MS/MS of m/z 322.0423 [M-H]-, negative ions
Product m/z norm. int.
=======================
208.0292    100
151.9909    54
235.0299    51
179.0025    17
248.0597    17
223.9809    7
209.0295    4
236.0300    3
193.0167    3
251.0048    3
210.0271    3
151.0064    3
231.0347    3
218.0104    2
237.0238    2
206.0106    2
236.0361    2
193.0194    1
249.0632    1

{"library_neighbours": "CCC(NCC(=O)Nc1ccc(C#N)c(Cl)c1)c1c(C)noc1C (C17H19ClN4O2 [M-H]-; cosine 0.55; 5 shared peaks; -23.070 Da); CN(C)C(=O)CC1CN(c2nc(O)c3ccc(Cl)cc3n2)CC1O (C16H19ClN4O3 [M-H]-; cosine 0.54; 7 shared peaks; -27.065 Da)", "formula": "C14H14ClN3O2S", "groups": "amide; thioether; benzene ring; pyrimidine; aryl chloride", "smiles": "C=CCn1c(SCC(=O)NC)nc2ccc(Cl)cc2c1=O", "instrument": "Bruker timsTOF Pro 2", "collision_energy": "40 eV", "ccs": "169.1"}
